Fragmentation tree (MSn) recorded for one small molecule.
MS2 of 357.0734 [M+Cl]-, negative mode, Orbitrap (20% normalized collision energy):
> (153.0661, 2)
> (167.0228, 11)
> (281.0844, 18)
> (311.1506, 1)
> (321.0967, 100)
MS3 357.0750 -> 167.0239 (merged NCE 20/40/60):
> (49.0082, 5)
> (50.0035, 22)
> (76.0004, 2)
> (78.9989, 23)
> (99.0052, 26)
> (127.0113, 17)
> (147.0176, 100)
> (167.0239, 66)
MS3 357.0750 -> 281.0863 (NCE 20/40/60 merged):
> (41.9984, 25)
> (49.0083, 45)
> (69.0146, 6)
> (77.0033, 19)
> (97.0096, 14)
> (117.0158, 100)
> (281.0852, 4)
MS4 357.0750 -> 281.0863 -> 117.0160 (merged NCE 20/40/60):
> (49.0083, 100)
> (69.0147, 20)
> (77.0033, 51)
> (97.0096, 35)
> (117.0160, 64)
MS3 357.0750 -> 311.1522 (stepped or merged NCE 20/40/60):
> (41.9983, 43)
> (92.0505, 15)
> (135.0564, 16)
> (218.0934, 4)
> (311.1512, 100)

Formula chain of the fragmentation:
C12H14ClF4N4O2- -(C7H11ClN2O2)-> C5H3F4N2-
C12H14ClF4N4O2- -(ClF2H3)-> C12H11F2N4O2-
{"formula": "C12H14F4N4O2", "smiles": "Cc1cc(C)n(CC(=O)N2N=C(C(F)F)CC2(O)C(F)F)n1"}
